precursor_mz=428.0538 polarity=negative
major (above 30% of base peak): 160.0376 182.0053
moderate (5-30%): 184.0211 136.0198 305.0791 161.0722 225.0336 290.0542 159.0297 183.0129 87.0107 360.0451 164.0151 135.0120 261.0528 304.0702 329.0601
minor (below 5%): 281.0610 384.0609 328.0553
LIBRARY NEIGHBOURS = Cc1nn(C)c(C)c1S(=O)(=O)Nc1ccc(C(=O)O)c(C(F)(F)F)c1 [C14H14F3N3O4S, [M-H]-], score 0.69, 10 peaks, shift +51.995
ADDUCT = [M-H]-
CANDIDATE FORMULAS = C23H12F5NS (0.0 ppm), C17H14F3N3O5S (+1.0 ppm), C11H23Cl2FN3O7P (-5.6 ppm), C27H11NO5 (-6.2 ppm); 283 CHNOPSFCl formulas within 10 ppm
FORMULA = C17H14F3N3O5S
FRAGMENTS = 225.0336 C9H9N2O3S-, 184.0211 C8H4F2NO2-, 161.0722 C9H9N2O-
NAME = 4-(1,3-dimethyl-2-oxo-2,3-dihydro-1H-1,3-benzodiazole-5-sulfonamido)-2-(trifluoromethyl)benzoic acid
SMILES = Cn1c(=O)n(C)c2cc(S(=O)(=O)Nc3ccc(C(=O)O)c(C(F)(F)F)c3)ccc21
INSTRUMENT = Bruker timsTOF Pro 2
COLLISION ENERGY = 60 eV
CCS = 193.6
